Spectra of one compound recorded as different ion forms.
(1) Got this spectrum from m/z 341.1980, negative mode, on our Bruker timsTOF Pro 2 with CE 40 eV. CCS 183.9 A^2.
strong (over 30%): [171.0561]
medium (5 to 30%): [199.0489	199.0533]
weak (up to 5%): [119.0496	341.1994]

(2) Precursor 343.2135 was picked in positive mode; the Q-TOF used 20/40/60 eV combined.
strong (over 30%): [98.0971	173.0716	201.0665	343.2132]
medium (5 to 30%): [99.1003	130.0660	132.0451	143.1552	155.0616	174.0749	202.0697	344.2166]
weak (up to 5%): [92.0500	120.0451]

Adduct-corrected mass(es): 342.2053 from 341.1980 as [M-H]-; 342.2062 from 343.2135 as [M+H]+.
FORMULA: C19H26N4O2
FRAGMENTS: from the [M-H]- precursor, 171.0561 C10H7N2O-
SMILES: CN(C)CC1CCN(C(=O)CCc2nc3ccccc3c(=O)[nH]2)CC1
